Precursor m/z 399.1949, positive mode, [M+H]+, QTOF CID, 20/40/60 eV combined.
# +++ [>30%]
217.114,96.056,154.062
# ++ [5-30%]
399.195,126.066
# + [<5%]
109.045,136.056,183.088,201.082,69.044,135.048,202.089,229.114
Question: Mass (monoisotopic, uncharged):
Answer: 398.1867
Question: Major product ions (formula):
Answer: 217.114 C13H14FN2+; 154.062 C6H8N3O2+; 126.066 C5H8N3O+; 109.045 C7H6F+; 96.056 C4H6N3+
Question: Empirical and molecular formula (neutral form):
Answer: C20H23FN6O2
Question: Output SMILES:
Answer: Cn1cnnc1COCC(=O)N1CC(C)(C)C1c1nccn1-c1cccc(F)c1
